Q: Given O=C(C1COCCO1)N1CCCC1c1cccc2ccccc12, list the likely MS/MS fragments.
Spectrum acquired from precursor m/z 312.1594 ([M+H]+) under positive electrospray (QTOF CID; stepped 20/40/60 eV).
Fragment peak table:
| Product m/z | Height |
| --- | --- |
| 181.102 | 1000 |
| 165.071 | 827 |
| 166.078 | 722 |
| 312.160 | 710 |
| 184.098 | 389 |
| 141.071 | 194 |
| 153.071 | 129 |
| 87.045 | 127 |
| 70.066 | 122 |
| 179.087 | 67 |
| 198.129 | 66 |
| 156.103 | 53 |
| 115.055 | 42 |
| 152.063 | 39 |
| 144.067 | 34 |
| 178.079 | 28 |
